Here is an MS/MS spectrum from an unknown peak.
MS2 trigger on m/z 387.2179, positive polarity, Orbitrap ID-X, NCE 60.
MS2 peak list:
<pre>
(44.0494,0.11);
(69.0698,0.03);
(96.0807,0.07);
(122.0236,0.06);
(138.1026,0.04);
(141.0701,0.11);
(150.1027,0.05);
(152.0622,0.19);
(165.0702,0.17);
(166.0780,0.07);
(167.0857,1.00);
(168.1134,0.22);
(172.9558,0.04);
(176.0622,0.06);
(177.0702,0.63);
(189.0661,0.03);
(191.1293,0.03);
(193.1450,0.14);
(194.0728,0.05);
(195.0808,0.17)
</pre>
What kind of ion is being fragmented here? [M+H]+. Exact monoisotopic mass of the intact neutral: 386.2107. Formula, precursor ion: C24H27N4O+. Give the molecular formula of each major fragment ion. 195.0808 C14H11O+; 193.1450 C10H17N4+; 177.0702 C14H9+; 167.0857 C13H11+; 165.0702 C13H9+; 152.0622 C12H8+; 141.0701 C11H9+; 44.0494 C2H6N+. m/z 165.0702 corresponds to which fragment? C13H9+. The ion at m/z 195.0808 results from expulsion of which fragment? C10H16N4. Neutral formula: C24H26N4O. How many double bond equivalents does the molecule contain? 14. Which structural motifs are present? amide; benzene ring. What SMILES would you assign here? O=C(C1CC1c1ccc2ccccc2c1)N1CCn2c(nnc2C2CCCC2)C1.
